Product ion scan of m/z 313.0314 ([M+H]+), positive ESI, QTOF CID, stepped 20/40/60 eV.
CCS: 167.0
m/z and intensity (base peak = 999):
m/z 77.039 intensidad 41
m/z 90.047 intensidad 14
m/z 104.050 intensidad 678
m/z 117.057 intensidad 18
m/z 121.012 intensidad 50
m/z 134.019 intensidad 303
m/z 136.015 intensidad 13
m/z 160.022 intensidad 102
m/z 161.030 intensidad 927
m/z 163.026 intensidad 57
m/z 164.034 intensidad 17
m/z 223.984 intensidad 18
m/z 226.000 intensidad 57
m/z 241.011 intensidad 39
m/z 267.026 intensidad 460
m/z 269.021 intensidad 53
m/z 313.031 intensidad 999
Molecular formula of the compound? C12H12N2O4S2
Which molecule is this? (2R)-2-(2-phenyl-1,3-thiazole-4-sulfonamido)propanoic acid
Connectivity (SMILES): CC(NS(=O)(=O)c1csc(-c2ccccc2)n1)C(=O)O
